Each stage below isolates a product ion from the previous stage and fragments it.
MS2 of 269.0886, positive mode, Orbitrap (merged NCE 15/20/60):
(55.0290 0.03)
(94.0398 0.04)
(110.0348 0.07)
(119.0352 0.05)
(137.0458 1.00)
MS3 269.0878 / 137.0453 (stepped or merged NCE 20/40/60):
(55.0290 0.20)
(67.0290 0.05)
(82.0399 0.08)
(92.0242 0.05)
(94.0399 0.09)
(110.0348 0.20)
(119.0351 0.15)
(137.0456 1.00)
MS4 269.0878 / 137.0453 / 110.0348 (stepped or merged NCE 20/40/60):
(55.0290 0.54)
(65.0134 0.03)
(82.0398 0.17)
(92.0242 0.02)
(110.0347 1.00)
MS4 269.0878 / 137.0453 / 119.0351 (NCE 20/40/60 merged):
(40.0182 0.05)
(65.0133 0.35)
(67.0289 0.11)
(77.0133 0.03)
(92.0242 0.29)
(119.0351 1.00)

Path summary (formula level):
C10H13N4O5+, minus C5H8O4 gives C5H5N4O+, minus CHN gives C4H4N3O+
C10H13N4O5+, minus C5H8O4 gives C5H5N4O+, minus H2O gives C5H3N4+
ADDUCT	[M+H]+
FORMULA	C10H12N4O5
CLASS	Purine nucleosides
NP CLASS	Carbohydrates / Nucleosides
SMILES	c12[nH]cnc(=O)c1ncn2C1OC(CO)C(O)C1O
NAME	inosine
REPORTED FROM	Homo sapiens, Fritillaria thunbergii, Escherichia coli and others
